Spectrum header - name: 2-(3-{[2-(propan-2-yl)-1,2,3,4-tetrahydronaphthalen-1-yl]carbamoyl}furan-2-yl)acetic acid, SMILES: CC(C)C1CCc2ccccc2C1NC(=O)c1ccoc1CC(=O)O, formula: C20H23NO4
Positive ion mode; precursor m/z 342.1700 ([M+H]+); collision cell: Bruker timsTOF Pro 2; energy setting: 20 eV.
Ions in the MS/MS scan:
x=117.0701 y=1000, x=173.1328 y=604, x=152.0346 y=392, x=170.0453 y=375, x=124.0397 y=117, x=153.0185 y=77, x=342.1707 y=54, x=131.0859 y=52
Collision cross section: 182.5
